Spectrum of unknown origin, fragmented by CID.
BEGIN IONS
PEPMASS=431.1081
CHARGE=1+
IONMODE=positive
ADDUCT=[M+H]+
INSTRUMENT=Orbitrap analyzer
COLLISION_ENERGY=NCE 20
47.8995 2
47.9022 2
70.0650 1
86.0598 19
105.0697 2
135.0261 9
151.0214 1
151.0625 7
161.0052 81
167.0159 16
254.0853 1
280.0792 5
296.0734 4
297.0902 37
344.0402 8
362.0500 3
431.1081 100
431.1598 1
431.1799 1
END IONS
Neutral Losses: C4H9NO (morpholine) to 344.0402
Formula: C21H22N2O4S2
Smiles: O=C(NCCc1ccc(S(=O)(=O)N2CCOCC2)cc1)c1cc2ccccc2s1
